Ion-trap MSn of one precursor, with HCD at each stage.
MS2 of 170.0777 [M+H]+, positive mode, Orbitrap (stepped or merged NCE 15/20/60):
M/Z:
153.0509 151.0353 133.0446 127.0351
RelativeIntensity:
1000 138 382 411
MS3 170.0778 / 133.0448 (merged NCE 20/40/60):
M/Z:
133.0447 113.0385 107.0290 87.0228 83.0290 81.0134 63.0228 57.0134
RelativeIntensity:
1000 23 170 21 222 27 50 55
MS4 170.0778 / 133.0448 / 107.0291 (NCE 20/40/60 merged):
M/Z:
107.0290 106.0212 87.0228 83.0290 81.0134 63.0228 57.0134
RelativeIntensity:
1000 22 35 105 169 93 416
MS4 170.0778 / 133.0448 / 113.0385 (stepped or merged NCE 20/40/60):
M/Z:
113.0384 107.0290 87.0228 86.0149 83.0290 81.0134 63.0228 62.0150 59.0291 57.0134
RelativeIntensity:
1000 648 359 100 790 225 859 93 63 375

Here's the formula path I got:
C9H10F2N+, minus FH4N gives C9H6F+, minus C2H2 gives C7H4F+
C9H10F2N+, minus FH4N gives C9H6F+, minus FH gives C9H5+
formula	C9H9F2N
smiles	NC1CC1c1ccc(F)c(F)c1
